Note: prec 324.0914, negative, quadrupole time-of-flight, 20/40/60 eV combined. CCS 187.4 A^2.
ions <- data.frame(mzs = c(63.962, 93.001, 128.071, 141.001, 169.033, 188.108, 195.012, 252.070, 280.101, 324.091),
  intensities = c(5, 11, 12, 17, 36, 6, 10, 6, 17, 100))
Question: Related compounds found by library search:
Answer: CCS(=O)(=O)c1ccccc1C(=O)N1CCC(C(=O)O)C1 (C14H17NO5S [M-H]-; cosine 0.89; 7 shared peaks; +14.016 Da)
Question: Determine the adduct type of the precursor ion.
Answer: [M-H]-
Question: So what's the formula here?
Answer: C15H19NO5S
Question: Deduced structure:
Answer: CCS(=O)(=O)c1ccccc1C(=O)N1CCC(C)(C(=O)O)C1
Question: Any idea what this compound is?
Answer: 1-[2-(ethanesulfonyl)benzoyl]-3-methylpyrrolidine-3-carboxylic acid
